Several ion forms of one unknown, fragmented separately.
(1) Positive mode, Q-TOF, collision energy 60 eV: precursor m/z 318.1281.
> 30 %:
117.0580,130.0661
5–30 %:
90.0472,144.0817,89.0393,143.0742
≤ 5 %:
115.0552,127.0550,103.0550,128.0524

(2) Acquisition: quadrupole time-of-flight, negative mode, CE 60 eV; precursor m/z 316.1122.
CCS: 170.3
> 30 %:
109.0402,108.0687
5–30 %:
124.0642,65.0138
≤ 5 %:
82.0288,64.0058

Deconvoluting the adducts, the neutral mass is 317.1208 from 318.1281 as [M+H]+; 317.1195 from 316.1122 as [M-H]-.
Based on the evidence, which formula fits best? C16H19N3O2S. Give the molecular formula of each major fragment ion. from the [M+H]+ precursor, 144.0817 C10H10N+; 130.0661 C9H8N+; 117.0580 C8H7N+; 90.0472 C7H6+; 89.0393 C7H5+. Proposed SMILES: S(=O)(=O)(c1c[nH]c(C(C)C)n1)N1CC2(CC2)c2ccccc21.
